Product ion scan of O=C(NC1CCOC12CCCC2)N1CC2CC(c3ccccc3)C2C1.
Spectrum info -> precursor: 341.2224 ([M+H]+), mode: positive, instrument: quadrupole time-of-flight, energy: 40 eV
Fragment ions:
above 30% of base peak:
79.054 [C6H7+],91.054 [C7H7+],129.070 [C10H9+],217.134 [C13H17N2O+]
5-30%:
81.070 [C6H9+],107.086 [C8H11+],115.055 [C9H7+],143.086 [C11H11+],155.086 [C12H11+],157.102 [C12H13+],174.128 [C12H16N+]
Ion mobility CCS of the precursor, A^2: 189.5
